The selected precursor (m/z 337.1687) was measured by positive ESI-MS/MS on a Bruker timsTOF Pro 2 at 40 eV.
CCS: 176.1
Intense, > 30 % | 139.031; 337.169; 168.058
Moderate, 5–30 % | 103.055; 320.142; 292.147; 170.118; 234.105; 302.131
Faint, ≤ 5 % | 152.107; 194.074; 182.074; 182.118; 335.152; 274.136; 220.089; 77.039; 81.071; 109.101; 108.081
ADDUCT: [M+H]+
NEUTRAL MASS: 336.1605
FORMULA: C18H25ClN2O2
GROUPS: amide; tertiary amine; benzene ring; piperidine; aryl chloride
SMILES: NC(=O)C1CCOC1C1CCN(CCc2ccccc2Cl)CC1
